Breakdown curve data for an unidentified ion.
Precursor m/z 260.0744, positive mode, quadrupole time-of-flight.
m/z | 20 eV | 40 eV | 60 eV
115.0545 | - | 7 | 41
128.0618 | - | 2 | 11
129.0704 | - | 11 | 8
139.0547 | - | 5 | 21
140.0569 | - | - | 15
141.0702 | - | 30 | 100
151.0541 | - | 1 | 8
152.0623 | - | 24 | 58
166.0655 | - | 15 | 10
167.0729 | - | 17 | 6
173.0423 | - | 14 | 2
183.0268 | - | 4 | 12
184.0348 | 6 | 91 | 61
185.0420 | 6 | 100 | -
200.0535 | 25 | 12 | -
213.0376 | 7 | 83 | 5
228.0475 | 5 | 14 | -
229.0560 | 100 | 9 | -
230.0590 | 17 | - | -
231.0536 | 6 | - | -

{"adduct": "[M+H]+", "fragments": "229.0560 C13H11NOS+, 228.0475 C13H10NOS+, 213.0376 C13H9OS+, 200.0535 C12H10NS+, 185.0420 C12H9S+, 184.0348 C12H8S+, 183.0268 C12H7S+, 173.0423 C11H9S+", "formula": "C14H13NO2S", "smiles": "CONC(=O)c1cc2c(s1)-c1ccccc1CC2"}
